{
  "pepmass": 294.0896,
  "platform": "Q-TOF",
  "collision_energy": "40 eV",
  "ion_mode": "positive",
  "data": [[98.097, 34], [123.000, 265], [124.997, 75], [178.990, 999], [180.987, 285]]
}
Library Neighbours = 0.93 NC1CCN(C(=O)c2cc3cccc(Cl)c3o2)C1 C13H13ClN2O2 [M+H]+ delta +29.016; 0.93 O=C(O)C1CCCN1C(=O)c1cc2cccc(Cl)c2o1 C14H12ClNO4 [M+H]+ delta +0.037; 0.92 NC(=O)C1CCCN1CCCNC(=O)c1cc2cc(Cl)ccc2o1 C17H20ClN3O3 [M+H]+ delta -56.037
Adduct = [M+H]+
Candidate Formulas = C15H16ClNO3 (+1.5 ppm), C10H19ClF3NOS (-1.6 ppm), C8H18F2NO6P (-5.7 ppm), C12H20ClNO3S (-10.0 ppm); 42 CHNOPSFCl formulas within 10 ppm
Formula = C15H16ClNO3
Precursor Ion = C15H17ClNO3+
Smiles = CC1CN(C(=O)c2cc3cc(Cl)ccc3o2)CC(C)O1
